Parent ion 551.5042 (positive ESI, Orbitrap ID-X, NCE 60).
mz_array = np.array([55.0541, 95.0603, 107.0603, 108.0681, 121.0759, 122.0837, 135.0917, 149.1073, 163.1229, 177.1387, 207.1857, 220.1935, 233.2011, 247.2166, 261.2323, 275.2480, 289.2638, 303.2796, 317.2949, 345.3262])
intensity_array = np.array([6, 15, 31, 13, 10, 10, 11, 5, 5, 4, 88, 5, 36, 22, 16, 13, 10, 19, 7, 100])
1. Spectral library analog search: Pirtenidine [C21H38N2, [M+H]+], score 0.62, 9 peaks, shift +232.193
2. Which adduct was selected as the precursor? [M+H]+
3. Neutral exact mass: 550.4974
4. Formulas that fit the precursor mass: C26H60F2N10 (-0.2 ppm), C36H62N4 (-1.0 ppm), C35H66O4 (+1.5 ppm), C35H67ClN2 (-4.3 ppm); 7 CHNOPSFCl formulas within 5 ppm
5. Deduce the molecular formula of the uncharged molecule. C36H62N4
6. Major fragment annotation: 345.3262 C23H41N2+; 303.2796 C20H35N2+; 261.2323 C17H29N2+; 247.2166 C16H27N2+; 233.2011 C15H25N2+; 207.1857 C13H23N2+; 107.0603 C6H7N2+; 95.0603 C5H7N2+
7. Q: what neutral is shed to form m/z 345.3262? C13H22N2
8. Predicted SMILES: CCCCCCCCN=c1ccn(CCCCCCCCCCn2ccc(=NCCCCCCCC)cc2)cc1
9. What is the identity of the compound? Octenidine
